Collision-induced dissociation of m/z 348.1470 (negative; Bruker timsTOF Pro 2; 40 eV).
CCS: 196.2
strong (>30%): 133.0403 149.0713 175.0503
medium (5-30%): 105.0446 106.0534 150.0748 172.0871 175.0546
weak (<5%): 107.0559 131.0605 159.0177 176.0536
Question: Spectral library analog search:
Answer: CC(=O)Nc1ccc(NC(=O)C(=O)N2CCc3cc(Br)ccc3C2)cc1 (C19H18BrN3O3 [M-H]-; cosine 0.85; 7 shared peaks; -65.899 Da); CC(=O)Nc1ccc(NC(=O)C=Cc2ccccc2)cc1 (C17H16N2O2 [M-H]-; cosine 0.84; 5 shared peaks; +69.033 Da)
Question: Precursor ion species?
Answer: [M-H]-
Question: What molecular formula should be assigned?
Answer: C19H19N5O2
Question: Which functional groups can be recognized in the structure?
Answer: amide; urea; benzene ring; pyrazole
Question: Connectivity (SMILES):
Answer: CC(=O)Nc1ccc(NC(=O)Nc2nn(-c3ccccc3)cc2C)cc1
